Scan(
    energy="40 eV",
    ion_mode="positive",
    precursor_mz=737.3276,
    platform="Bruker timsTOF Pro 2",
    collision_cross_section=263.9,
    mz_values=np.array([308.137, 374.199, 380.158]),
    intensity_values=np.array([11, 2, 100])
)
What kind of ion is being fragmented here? [2M+Na]+
Exact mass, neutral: 357.1689
Molecular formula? C19H23N3O4
MS2 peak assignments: 380.158 C19H23N3NaO4+, 308.137 C16H19N3NaO2+
Q: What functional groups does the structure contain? carboxylic acid, amide, benzene ring, pyrazole
Enter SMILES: Cc1nn(CCC(=O)O)c(C)c1NC(=O)c1cccc(C2CCOC2)c1
